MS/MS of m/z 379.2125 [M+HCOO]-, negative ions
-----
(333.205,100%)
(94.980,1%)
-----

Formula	C20H30O4
Smiles	CC1C2=CC(=O)OC2(O)CC2C1CCC1C(C)(C)CCC(O)C21C
Instrument	Orbitrap ID-X
Collision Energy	NCE 15
